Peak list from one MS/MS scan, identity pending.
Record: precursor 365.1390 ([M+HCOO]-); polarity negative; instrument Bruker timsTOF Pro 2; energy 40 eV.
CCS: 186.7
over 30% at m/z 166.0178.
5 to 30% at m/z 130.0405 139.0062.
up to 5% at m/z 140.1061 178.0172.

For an [M+HCOO]- ion, the uncharged species has mass 365.1390 - 44.9982 = 320.1408 Da.
Elemental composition C16H21ClN4O (+1.3 ppm, RDBE 8), picked from 46 formulas within 10 ppm.
Product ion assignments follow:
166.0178 C7H5ClN3-, loss of C10H17NO3
130.0405 C7H4N3-, loss of C10H18ClNO3
The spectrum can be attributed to N-(2-{3-chloropyrazolo[1,5-a]pyrimidin-6-yl}ethyl)-2-cyclobutyl-2-methylpropanamide, C16H21ClN4O, CC(C)(C(=O)NCCc1cnc2c(Cl)cnn2c1)C1CCC1.
